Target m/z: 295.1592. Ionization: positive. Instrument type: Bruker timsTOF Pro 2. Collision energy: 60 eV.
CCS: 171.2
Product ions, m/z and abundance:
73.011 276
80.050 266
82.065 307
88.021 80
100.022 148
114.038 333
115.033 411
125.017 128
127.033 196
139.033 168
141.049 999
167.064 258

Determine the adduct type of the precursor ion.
[M+H]+
Assigned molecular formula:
C14H22N4OS
Assigned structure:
Cc1csc(N2CCN(CC(=O)N3CCCC3)CC2)n1
